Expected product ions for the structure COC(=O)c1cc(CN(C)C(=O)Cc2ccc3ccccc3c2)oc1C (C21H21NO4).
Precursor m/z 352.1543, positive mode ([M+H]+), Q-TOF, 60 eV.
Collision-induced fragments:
over 30%:
121.029 [C7H5O2+]
5 to 30%:
65.039 [C5H5+]; 93.034 [C6H5O+]; 141.071 [C11H9+]; 153.055 [C8H9O3+]
up to 5%:
79.018 [C5H3O+]
CCS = 191.4
